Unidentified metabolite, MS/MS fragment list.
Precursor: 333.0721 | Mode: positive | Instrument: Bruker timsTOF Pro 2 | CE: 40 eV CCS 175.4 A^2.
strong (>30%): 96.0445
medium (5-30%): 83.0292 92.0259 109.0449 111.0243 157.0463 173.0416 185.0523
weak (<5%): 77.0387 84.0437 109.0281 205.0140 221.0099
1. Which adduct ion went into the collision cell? [M+H]+
2. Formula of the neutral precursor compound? C13H14F2N2O4S
3. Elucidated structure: Cc1cnc(CNS(=O)(=O)c2ccc(OCC(F)F)cc2)o1
